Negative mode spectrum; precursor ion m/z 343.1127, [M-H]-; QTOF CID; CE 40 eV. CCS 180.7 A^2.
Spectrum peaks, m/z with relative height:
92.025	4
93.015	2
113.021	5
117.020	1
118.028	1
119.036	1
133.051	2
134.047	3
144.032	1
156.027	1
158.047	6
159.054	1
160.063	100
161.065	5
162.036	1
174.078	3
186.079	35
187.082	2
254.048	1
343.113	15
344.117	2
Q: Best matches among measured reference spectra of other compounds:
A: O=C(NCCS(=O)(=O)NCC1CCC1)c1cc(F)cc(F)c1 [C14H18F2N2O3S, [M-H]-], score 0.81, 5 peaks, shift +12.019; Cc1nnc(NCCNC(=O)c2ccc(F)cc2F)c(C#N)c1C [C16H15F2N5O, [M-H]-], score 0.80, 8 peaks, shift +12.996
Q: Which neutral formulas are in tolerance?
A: C16H14F2N6O (+0.8 ppm), C15H19ClF2N4O (-4.6 ppm), C10H18F6N2O4 (+8.4 ppm); 82 CHNOPSFCl formulas within 10 ppm
Q: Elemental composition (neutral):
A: C16H14F2N6O
Q: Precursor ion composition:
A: C16H13F2N6O-
Q: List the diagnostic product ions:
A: 134.047 = deprotonated adenine
Q: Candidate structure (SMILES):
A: c1nc2ncnc(N3CCN(C(=O)c4ccc(F)cc4F)CC3)c2[nH]1
